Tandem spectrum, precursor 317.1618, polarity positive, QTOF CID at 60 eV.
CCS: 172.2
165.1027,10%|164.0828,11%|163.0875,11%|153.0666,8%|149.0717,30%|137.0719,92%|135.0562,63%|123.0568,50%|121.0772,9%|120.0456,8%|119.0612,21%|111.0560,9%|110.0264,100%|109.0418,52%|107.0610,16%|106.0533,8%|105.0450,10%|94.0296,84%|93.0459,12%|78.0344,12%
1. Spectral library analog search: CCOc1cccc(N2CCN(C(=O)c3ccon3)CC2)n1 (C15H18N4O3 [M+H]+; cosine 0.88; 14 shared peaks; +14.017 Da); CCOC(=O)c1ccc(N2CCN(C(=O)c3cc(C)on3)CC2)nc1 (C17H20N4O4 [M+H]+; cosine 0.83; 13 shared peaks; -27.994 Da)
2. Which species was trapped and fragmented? [M+H]+
3. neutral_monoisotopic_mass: 316.1535
4. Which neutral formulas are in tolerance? C16H20N4O3 (+3.1 ppm), C8H25ClN8OS (-4.8 ppm), C13H24ClF3N2O (+5.1 ppm); 35 CHNOPSFCl formulas within 10 ppm
5. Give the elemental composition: C16H20N4O3
6. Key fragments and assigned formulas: 149.0717 C8H9N2O+; 137.0719 C7H9N2O+; 135.0562 C7H7N2O+; 123.0568 C6H7N2O+; 119.0612 C7H7N2+; 109.0418 C5H5N2O+; 107.0610 C6H7N2+; 94.0296 C5H4NO+
7. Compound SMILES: CCOc1cccc(N2CCN(C(=O)c3cc(C)on3)CC2)n1
8. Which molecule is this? 1-(6-ethoxypyridin-2-yl)-4-(5-methyl-1,2-oxazole-3-carbonyl)piperazine
